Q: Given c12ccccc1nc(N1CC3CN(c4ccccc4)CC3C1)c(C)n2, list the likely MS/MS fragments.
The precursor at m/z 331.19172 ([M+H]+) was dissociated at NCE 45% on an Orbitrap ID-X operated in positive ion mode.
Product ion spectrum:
44.04926: 0.248
106.06454: 0.062
120.08033: 0.763
143.06020: 0.055
144.08035: 0.109
145.07556: 1.000
156.08037: 0.069
158.09598: 0.143
159.09119: 0.059
170.09611: 0.214
172.08652: 0.254
172.11212: 0.089
186.10222: 0.179
187.12244: 0.094
226.13376: 0.123
331.19138: 0.158
